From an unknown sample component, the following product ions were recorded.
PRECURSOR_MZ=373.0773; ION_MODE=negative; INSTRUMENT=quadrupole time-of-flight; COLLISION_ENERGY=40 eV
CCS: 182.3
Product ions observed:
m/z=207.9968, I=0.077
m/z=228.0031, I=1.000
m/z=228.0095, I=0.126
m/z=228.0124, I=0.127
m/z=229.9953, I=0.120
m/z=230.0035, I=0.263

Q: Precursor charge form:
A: [M+HCOO]-
Q: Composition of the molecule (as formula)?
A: C15H15ClF2N2O2
Q: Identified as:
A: 2-{[6-chloro-2-(difluoromethyl)quinolin-4-yl]oxy}-N-(propan-2-yl)acetamide
Q: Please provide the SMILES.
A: c1(Cl)ccc2nc(C(F)F)cc(OCC(=O)NC(C)C)c2c1
